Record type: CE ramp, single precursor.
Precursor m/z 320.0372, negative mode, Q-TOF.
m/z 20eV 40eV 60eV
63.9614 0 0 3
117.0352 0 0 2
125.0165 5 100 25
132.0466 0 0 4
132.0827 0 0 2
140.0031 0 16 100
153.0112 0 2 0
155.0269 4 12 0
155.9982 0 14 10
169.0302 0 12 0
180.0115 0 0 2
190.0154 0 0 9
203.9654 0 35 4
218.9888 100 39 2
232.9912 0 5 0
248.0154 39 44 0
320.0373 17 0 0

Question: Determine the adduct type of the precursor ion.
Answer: [M-H]-
Question: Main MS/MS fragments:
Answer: 248.0154 C9H11ClNO3S-; 218.9888 C8H8ClO3S-; 203.9654 C7H5ClO3S-; 155.0269 C8H8ClO-; 125.0165 C7H6Cl-
Question: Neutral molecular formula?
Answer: C12H16ClNO5S
Question: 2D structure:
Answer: COc1cc(C)c(S(=O)(=O)N(C)C(C)C(=O)O)cc1Cl
